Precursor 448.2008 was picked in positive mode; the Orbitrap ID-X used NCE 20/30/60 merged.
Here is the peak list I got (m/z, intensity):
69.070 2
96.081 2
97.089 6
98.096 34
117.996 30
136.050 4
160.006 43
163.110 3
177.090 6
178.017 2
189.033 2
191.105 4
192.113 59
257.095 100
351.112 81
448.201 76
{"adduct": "[M+H]+", "formula": "C21H29N5O4S", "smiles": "Cc1noc(C)c1S(=O)(=O)N1CCC(COc2ccc3nc(C(C)(C)C)cn3n2)CC1"}
